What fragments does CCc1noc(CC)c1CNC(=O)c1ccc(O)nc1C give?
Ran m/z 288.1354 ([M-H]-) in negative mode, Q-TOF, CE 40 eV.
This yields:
Peak       ProductMz  Rel. Int.
1          108.046    100
2          133.041    37
3          107.038    9
4          151.052    8
5          98.061     6
6          91.030     3
7          96.046     2
